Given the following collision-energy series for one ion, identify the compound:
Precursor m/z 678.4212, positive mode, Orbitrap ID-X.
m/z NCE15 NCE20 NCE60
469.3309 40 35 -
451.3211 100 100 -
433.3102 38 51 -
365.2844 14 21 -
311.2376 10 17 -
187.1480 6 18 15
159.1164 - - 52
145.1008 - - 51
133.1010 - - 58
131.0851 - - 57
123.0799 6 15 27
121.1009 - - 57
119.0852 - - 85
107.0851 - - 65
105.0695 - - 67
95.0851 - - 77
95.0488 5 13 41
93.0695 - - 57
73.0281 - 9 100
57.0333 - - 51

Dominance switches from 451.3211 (C30H43O3+) to 73.0281 (C3H5O2+) across the collision energy range.
{"adduct": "[M+NH4]+", "formula": "C37H56O10", "class": "Lipids and lipid-like molecules > Steroids and steroid derivatives > Cycloartanols and derivatives", "smiles": "CC(=O)OC1CC23CC24CCC(OC2OCC(O)C(O)C2O)C(C)(C)C4CCC3C2(C)CC3OC4(CC(C)C3C12C)OCC1(C)OC14", "main_genus": "Actaea"}
